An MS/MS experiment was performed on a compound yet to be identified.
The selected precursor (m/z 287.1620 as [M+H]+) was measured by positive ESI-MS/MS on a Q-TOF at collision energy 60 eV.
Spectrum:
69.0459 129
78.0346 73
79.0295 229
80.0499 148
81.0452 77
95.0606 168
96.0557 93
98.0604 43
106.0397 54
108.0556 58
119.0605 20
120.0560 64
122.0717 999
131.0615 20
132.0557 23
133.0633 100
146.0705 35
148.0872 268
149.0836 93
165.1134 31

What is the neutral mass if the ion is [M+H]+? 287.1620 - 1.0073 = 286.1547 Da.
10 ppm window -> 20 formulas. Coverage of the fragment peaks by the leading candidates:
C14H18N6O +1.8 ppm, 100%
C11H19FN6O2 -2.2 ppm, 98%
C12H23N4O2P -4.0 ppm, 98%
C13H22N2O5 +6.5 ppm, 94%
C11H22N6OS -10.0 ppm, 97%
C14H18N6O was retained as the molecular formula: +1.8 ppm, RDBE 9, best fragment agreement.
Fragment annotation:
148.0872 C8H10N3+, loss of C6H9N3O
122.0717 C6H8N3+, loss of C8H11N3O
95.0606 C5H7N2+, loss of C9H12N4O
80.0499 C5H6N+, loss of C9H13N5O
79.0295 C4H3N2+, loss of C10H16N4O
Fragment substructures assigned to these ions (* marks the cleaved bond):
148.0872 *CCN(CC*)c1ncccn1
95.0606 *CCn1cccn1
79.0295 *c1ncccn1
Identification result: 3-(1H-pyrazol-1-yl)-1-[4-(pyrimidin-2-yl)piperazin-1-yl]propan-1-one (C14H18N6O) with SMILES C1CN(c2ncccn2)CCN1C(=O)CCn1cccn1.
